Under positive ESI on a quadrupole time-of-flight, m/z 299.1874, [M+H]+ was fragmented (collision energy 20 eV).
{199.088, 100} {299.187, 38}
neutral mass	298.1794
formula	C17H22N4O
smiles	Cc1ccccc1-n1ncc(C(=O)N(C)C2CCNC2)c1C
